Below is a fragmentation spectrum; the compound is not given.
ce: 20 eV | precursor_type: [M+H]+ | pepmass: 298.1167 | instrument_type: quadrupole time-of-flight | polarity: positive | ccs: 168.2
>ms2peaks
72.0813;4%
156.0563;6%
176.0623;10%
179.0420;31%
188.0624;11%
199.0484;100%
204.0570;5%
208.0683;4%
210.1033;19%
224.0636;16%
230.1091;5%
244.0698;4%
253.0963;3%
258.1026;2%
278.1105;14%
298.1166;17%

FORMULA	C14H14F3N3O
GROUPS	amide; aniline nitrogen; nitrile; benzene ring; trifluoromethyl
SMILES	c1(C#N)cc(NCC(=O)NCC2CC2)ccc1C(F)(F)F
